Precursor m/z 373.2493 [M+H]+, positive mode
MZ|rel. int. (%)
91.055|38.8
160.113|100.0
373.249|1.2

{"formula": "C22H32N2O3", "name": "1-benzyl-N-({1-hydroxy-8-oxaspiro[4.5]decan-2-yl}methyl)pyrrolidine-2-carboxamide", "smiles": "O=C(NCC1CCC2(CCOCC2)C1O)C1CCCN1Cc1ccccc1", "instrument": "Bruker timsTOF Pro 2", "collision_energy": "40 eV", "ccs": "196.7"}
